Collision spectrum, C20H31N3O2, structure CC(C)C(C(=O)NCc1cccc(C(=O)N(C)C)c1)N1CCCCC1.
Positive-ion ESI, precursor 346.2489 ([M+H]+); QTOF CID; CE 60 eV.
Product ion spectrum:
72.081 | 2% (C4H10N+); 84.081 | 26% (C5H10N+); 110.097 | 25% (C7H12N+); 124.112 | 2% (C8H14N+); 125.120 | 14% (C8H15N+); 140.144 | 100% (C9H18N+)
